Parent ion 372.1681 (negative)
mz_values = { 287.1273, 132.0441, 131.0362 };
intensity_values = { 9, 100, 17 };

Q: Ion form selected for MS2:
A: [M+HCOO]-
Q: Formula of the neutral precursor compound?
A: C17H21N5O2
Q: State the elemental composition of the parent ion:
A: C18H22N5O4-
Q: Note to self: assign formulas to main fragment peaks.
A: 132.0441 C8H6NO-, 131.0362 C6H3N4-
Q: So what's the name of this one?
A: 1-{2-[4-(cyanomethyl)phenoxy]ethyl}-3-[1-(1-methyl-1H-pyrazol-4-yl)ethyl]urea
Q: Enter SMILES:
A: CC(NC(=O)NCCOc1ccc(CC#N)cc1)c1cnn(C)c1
Q: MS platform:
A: Bruker timsTOF Pro 2
Q: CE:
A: 20/40 eV combined
Q: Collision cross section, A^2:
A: 191.5
